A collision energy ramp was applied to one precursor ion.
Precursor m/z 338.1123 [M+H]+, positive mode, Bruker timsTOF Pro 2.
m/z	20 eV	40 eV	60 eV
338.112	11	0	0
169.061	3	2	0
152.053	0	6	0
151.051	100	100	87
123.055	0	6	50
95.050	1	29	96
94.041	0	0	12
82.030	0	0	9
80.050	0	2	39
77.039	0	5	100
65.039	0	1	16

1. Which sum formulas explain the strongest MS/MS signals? 151.051 C7H7N2O2+, 123.055 C6H7N2O+
2. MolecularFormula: C16H14F3N3O2
3. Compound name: 5,6-dimethyl-4-(5,6,7-trifluoro-1,2,3,4-tetrahydroquinoline-1-carbonyl)-2,3-dihydropyridazin-3-one
4. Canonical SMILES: Cc1n[nH]c(=O)c(C(=O)N2CCCc3c2cc(F)c(F)c3F)c1C
